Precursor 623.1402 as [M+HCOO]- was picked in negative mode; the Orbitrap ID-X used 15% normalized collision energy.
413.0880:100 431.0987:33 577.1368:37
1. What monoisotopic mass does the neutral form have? 578.1424
2. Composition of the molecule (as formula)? C30H26O12
3. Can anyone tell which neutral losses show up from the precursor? CH2O2 (formic acid from the adduct) to 577.1368
4. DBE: 18
5. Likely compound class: Phenylpropanoids and polyketides / Flavonoids
6. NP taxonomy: Shikimates and Phenylpropanoids; Flavonoids; Flavones
7. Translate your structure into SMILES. O=C(C=Cc1ccc(O)cc1)OC1C(c2c(O)cc(O)c3c(=O)cc(-c4ccc(O)cc4)oc23)OC(CO)C(O)C1O
8. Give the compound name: Vitexin 2''-O-p-coumarate
